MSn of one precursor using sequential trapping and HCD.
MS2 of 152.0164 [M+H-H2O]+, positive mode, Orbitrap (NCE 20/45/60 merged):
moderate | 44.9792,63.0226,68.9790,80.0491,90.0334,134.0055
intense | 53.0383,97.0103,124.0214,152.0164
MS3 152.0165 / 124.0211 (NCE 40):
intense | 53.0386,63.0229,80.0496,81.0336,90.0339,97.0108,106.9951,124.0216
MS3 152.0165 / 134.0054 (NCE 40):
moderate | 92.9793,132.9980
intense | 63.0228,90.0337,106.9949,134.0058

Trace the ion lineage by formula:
C7H6NOS+, minus CO gives C6H6NS+
C7H6NOS+, minus H2O gives C7H4NS+
FORMULA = C7H7NO2S
SMILES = C(=O)(O)c1ncsc1C1CC1
